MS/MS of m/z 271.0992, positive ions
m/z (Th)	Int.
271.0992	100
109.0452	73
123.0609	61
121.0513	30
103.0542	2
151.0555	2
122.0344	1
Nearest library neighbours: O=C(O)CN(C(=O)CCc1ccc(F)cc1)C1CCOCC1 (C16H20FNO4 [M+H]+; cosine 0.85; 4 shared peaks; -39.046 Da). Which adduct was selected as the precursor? [M+H]+. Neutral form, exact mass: 270.0917. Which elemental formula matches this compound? C14H11FN4O. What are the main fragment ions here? 123.0609 C8H8F+; 121.0513 C5H5N4+; 109.0452 C7H6F+. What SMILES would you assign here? Fc1ccc(CCc2nc(-c3cnccn3)no2)cc1. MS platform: Bruker timsTOF Pro 2. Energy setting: 20 eV. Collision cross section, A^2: 156.5.
